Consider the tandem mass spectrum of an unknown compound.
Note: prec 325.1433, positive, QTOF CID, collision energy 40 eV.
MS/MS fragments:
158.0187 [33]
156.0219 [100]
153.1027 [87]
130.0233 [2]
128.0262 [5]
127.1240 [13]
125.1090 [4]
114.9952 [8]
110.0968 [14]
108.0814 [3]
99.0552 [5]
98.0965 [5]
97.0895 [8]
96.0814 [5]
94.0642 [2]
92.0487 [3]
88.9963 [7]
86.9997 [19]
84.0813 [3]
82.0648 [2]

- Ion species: [M+H]+
- Determine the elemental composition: C15H21ClN4O2
- Structure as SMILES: COc1ncc(CNC(=O)N2CC3CCN(C)C3C2)cc1Cl
